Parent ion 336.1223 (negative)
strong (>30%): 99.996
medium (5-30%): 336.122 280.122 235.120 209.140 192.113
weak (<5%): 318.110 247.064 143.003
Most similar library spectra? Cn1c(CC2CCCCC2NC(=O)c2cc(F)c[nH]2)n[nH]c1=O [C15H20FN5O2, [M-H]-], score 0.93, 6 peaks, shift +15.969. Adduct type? [M-H]-. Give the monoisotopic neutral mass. 337.1306. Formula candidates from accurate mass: C15H20ClN5O2 (-2.9 ppm), C21H17F2NO (+5.2 ppm), C10H23ClF3N5S (-5.6 ppm); 60 CHNOPSFCl formulas within 10 ppm. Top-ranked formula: C15H20ClN5O2. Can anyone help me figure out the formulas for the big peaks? 235.120 C11H15N4O2-; 209.140 C10H17N4O-; 99.996 C4H3ClN-. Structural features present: amide, aryl chloride. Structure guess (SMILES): Cn1c(CC2CCCCC2NC(=O)c2cc(Cl)c[nH]2)n[nH]c1=O. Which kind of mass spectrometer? Bruker timsTOF Pro 2. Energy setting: 40 eV. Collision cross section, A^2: 181.7.
